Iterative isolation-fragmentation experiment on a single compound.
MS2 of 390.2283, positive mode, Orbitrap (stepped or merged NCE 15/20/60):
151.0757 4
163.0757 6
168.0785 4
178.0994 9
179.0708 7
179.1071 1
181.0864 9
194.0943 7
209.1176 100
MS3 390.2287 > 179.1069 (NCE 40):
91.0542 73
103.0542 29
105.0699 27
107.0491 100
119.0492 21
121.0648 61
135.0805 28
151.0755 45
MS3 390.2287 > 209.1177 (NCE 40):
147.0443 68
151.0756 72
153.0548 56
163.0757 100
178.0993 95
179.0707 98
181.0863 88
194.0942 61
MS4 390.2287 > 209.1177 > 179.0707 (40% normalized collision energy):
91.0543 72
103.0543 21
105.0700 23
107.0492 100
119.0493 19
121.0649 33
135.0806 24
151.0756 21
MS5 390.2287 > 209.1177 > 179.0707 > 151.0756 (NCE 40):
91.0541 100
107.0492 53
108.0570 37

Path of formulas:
C22H32NO5+ -(C11H17NO3)-> C11H15O2+
C22H32NO5+ -(C10H15NO2)-> C12H17O3+ -(C2H6)-> C10H11O3+ -(CO)-> C9H11O2+
Adduct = [M+NH4]+
Formula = C22H28O5
Class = Benzene and substituted derivatives / Phenylpropanes
Smiles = C=CCc1ccc(OC(C)Cc2cc(OC)c(OC)c(OC)c2)c(OC)c1
